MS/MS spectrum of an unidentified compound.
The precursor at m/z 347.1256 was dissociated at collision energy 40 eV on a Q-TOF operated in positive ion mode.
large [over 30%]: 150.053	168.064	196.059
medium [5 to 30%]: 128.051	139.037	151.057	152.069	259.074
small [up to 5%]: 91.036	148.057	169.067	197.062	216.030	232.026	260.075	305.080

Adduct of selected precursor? [M+H]+. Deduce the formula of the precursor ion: C12H22F3N2O4S+. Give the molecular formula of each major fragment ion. 259.074 C10H15N2O4S+, 168.064 C6H9F3NO+, 152.069 C6H9F3N+, 150.053 C6H7F3N+, 148.057 C6H8F2NO+. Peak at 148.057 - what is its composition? C6H8F2NO+. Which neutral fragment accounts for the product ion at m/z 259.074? C2H7F3. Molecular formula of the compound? C12H21F3N2O4S. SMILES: CC(C)OC(=O)CN1CC(C(F)(F)F)C(S(=O)(=O)N(C)C)C1.
